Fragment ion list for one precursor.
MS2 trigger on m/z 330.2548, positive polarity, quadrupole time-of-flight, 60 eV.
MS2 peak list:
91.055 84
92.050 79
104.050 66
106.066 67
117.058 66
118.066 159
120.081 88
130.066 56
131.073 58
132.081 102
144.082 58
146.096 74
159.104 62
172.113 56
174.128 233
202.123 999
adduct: [M+H]+
formula: C20H31N3O
smiles: CCCN(C(=O)c1ccc(N2CCCCCC2)cc1)C1CCNC1
